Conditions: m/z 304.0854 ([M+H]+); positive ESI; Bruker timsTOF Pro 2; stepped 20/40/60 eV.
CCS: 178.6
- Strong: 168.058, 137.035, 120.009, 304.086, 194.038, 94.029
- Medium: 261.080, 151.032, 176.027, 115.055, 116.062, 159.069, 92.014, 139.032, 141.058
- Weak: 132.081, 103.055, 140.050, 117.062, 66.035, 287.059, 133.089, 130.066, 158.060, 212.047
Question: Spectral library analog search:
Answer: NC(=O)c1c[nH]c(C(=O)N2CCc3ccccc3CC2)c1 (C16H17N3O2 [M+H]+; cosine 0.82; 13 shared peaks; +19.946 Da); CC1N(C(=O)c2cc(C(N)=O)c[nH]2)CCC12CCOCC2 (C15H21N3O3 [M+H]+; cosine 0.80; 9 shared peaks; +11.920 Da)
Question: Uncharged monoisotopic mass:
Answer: 303.0775
Question: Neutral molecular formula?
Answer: C15H14ClN3O2
Question: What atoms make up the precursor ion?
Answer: C15H15ClN3O2+
Question: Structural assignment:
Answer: NC(=O)c1c[nH]c(C(=O)N2CCc3c(Cl)cccc3C2)c1
